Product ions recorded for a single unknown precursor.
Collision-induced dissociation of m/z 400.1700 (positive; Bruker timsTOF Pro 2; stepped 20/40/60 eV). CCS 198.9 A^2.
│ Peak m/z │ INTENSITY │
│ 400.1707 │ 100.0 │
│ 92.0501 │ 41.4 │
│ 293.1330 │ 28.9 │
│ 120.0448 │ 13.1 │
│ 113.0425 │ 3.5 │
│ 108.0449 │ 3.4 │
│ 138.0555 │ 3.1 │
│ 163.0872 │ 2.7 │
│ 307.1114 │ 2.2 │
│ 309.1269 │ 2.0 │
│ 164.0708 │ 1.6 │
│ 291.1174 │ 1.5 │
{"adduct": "[M+H]+", "formula": "C21H25N3O3S", "groups": "amide; benzene ring; pyridine; morpholine", "smiles": "Cc1ccc(C(=O)N2CCOC3(CCS(=O)(=Nc4ccccc4)CC3)C2)cn1"}
